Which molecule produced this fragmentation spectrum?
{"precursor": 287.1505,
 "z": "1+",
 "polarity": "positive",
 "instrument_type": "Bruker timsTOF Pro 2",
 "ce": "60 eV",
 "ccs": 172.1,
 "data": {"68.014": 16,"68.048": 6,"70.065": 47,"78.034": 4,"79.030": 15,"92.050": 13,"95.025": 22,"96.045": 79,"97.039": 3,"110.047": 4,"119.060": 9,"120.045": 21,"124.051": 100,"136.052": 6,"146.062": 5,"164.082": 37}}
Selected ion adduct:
[M+H]+
Which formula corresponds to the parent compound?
C15H18N4O2
Can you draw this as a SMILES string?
C1C(Oc2ccncc2)CCN1c1cc(OCC)ncn1
Record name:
4-ethoxy-6-[3-(pyridin-4-yloxy)pyrrolidin-1-yl]pyrimidine
